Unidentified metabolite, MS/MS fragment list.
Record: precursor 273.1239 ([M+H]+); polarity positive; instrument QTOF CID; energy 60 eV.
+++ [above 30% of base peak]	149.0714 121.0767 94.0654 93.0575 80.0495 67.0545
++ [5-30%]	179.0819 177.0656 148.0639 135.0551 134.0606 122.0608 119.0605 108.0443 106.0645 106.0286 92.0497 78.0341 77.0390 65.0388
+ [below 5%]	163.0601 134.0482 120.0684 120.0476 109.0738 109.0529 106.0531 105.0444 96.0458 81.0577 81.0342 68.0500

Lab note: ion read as [M+H]+, so M = 273.1239 - 1.0073 = 272.1166 Da.
The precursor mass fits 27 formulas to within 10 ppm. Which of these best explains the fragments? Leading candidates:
C8H16N8OS -0.6 ppm, 99%
C15H16N2O3 +2.0 ppm, 99%
C10H17ClN6O +5.1 ppm, 99%
Equal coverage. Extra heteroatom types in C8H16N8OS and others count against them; C15H16N2O3 stands (+2.0 ppm, RDBE 9).
Top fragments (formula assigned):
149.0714 C8H9N2O+, loss of C7H8O2
122.0608 C7H8NO+, loss of C8H9NO2
121.0767 C7H9N2+, loss of C8H8O3
94.0654 C6H8N+, loss of C9H9NO3
93.0575 C6H7N+, loss of C9H10NO3
80.0495 C5H6N+, loss of C10H11NO3
67.0545 C5H7+, loss of C10H10N2O3
Substructures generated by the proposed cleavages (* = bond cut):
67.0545 *C1CC=CC1
Confirmed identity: N-(4-methyl-3-oxo-3,4-dihydro-2H-1,4-benzoxazin-7-yl)cyclopent-3-ene-1-carboxamide, C15H16N2O3, CN1C(=O)COc2cc(NC(=O)C3CC=CC3)ccc21
